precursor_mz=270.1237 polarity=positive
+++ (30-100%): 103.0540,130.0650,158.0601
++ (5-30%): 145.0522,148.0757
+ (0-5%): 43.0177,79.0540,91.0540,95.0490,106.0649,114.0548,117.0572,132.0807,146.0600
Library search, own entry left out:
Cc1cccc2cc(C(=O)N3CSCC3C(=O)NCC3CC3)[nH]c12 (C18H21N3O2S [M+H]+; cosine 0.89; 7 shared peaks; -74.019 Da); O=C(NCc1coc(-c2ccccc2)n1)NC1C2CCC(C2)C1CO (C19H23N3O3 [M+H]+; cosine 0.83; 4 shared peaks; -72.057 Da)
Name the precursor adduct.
[M+H]+
Candidate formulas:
C15H15N3O2 (0.0 ppm), C12H16FN3O3 (-4.3 ppm), C10H15F4N3O (+4.8 ppm); 10 CHNOPSFCl formulas within 5 ppm
Based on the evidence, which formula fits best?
C15H15N3O2
Major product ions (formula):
158.0601 C10H8NO+; 145.0522 C9H7NO+; 130.0650 C9H8N+
functional_groups:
amide; benzene ring; indole
Identify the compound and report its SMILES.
Cc1ccc2[nH]c(C(=O)NCc3cc(C)on3)cc2c1
Which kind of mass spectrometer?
Orbitrap ID-X
CE:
NCE 60%
